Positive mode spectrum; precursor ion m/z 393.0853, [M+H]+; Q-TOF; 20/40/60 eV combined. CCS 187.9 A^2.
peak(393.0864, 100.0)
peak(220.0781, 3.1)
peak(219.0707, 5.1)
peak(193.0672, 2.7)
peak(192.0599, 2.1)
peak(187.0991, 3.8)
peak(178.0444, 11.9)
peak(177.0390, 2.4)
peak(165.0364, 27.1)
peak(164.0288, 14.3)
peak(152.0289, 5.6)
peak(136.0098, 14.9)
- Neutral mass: 392.0777
- Formula: C17H17FN4O2S2
- Assign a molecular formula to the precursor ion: C17H18FN4O2S2+
- Please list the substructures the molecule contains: sulfonamide; benzene ring; piperazine; thiophene; pyrimidine; aryl fluoride
- Compound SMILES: Cc1ccc(S(=O)(=O)N2CCN(c3ncnc4ccsc34)CC2)cc1F
